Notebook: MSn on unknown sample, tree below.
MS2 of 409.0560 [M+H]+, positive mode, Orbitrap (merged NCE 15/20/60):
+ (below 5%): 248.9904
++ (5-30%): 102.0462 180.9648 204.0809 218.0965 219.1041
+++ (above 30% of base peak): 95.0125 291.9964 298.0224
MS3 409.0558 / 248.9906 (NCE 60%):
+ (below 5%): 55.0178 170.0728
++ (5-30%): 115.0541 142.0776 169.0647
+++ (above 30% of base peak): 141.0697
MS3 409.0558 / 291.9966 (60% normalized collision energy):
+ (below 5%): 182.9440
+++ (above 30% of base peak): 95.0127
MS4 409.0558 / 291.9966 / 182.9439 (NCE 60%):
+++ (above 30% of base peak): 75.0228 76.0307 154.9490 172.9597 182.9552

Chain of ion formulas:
C21H18BrN2O2+, minus C8H7N gives C13H11BrNO2+
formula	C21H17BrN2O2
smiles	O=C(NCC(c1ccc(Br)cc1)c1c[nH]c2ccccc12)c1ccco1
